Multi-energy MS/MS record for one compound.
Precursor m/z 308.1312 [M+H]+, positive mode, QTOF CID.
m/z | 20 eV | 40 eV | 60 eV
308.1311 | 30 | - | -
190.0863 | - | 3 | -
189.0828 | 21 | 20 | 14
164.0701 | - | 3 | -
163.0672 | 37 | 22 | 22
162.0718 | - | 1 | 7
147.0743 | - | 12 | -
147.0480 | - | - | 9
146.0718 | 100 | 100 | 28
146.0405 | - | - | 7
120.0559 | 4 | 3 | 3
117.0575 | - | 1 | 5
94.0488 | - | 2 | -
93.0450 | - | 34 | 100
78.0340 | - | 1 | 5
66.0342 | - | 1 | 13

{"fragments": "189.0828 C11H10FN2+, 163.0672 C9H8FN2+, 146.0718 C8H8N3+", "formula": "C17H14FN5", "smiles": "c1cc2c(NC(C)c3nnc4ccccn34)ccnc2cc1F"}
